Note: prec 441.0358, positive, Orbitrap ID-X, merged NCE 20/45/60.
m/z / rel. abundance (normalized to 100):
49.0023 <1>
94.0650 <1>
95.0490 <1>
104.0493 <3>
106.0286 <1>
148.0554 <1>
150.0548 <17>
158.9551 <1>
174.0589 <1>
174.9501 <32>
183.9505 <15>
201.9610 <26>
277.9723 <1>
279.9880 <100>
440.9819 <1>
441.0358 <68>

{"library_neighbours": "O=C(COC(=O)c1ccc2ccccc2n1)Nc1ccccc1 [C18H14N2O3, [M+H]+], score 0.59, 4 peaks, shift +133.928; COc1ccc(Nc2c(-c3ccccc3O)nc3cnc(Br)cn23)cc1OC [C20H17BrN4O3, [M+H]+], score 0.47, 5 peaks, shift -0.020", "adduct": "[M+H]+", "neutral_mass": "440.0284", "formula": "C20H14BrFN4O2", "precursor_ion": "C20H15BrFN4O2+", "fragments": "150.0548 C8H8NO2+; 104.0493 C7H6N+", "smiles": "Fc1ccc(-c2nc3cnc(Br)cn3c2Nc2ccc3c(c2)OCCO3)cc1", "name": "6-bromo-N-(2,3-dihydro-1,4-benzodioxin-6-yl)-2-(4-fluorophenyl)imidazo[1,2-a]pyrazin-3-amine"}
